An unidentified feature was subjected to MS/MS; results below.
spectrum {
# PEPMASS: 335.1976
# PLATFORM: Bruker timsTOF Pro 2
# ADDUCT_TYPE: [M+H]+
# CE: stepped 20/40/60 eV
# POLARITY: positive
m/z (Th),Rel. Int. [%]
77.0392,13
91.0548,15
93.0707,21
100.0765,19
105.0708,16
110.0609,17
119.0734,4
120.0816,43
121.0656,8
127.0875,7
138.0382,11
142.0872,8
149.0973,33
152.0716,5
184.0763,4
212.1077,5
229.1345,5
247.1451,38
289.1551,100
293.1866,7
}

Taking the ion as [M+H]+, the neutral mass is 335.1976 - 1.0073 = 334.1903 Da.
10 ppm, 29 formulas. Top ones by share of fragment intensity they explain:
C18H26N2O4 +3.2 ppm, 95%
C16H28F2N2OS +3.8 ppm, 83%
C12H27N6O3P +6.3 ppm, 97%
C11H23FN8O3 +7.8 ppm, 95%
Result: C18H26N2O4 (+3.2 ppm, RDBE 7). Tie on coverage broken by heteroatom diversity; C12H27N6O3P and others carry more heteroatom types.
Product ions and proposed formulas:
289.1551 C16H21N2O3+, loss of ethanol (C2H6O)
247.1451 C14H19N2O2+, loss of C4H8O2
149.0973 C10H13O+, loss of C8H14N2O3
120.0816 C8H10N+, loss of C10H17NO4
110.0609 C6H8NO+, loss of C12H19NO3
105.0708 C8H9+, loss of C10H18N2O4
100.0765 C5H10NO+, loss of C13H17NO3
93.0707 C7H9+, loss of C11H18N2O4
91.0548 C7H7+, loss of C11H20N2O4; benzyl/tropylium
Substructures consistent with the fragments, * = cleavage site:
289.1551 *Cc1ccc(CNC(=O)C2(O)CCCN(C(C)=O)C2)cc1
247.1451 *Cc1ccc(CNC(=O)C2(O)CCCN(*)C2)cc1
149.0973 *Cc1ccc(COCC)cc1
120.0816 *Cc1ccc(CN*)cc1
The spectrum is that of 1-acetyl-N-{[4-(ethoxymethyl)phenyl]methyl}-3-hydroxypiperidine-3-carboxamide, C18H26N2O4, SMILES CC(=O)N1CCCC(O)(C(=O)NCc2ccc(COCC)cc2)C1.
